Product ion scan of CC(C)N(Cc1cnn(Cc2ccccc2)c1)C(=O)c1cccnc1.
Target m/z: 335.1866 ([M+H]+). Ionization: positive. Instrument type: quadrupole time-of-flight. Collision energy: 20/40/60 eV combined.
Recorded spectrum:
Product m/z: 91.055 106.030 108.045 163.088 171.093 177.103 186.103 228.150 264.114 335.187
RelativeIntensity: 88 6 4 2 11 3 3 7 4 100
assignment: [C7H7+] [C6H4NO+] [C6H6NO+] [C9H11N2O+] [C11H11N2+] [C10H13N2O+] [C11H12N3+] [C14H18N3+] - [C20H23N4O+]
Collision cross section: 173.8
